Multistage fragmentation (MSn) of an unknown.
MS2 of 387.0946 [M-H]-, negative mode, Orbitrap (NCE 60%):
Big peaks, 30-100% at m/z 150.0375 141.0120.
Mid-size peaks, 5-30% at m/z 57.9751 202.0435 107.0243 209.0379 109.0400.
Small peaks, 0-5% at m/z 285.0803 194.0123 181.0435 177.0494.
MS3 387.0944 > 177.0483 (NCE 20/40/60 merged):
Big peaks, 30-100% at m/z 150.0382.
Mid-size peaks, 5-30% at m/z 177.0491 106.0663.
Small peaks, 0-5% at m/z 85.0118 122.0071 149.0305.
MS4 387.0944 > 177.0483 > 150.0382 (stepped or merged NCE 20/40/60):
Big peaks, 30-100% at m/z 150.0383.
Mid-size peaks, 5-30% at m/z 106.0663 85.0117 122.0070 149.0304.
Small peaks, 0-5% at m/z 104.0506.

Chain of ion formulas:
C18H19N4O2S2- -(C9H10N2O2S)-> C9H9N2S- -(CHN)-> C8H8NS-
Question: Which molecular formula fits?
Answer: C18H20N4O2S2
Question: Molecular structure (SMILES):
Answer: CCC(Sc1nc(=O)cc(C)[nH]1)C(=O)Nc1sc2c(c1C#N)CCCC2
